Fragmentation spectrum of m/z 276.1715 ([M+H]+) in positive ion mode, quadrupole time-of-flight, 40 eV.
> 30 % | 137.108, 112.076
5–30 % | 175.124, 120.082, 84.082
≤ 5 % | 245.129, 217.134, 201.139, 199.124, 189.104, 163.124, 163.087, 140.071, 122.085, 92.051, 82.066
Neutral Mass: 275.1634
Precursor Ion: C15H22N3O2+
Fragments: 137.108 C8H13N2+; 112.076 C6H10NO+; 84.082 C5H10N+
Diagnostic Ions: 84.082 = tetrahydropyridinium (piperidine type)
Formula: C15H21N3O2
Rdbe: 7
Groups: amide, lactam, pyridine
Smiles: O=C1CCCC(C(=O)Nc2nc(C)ccc2CC)N1C
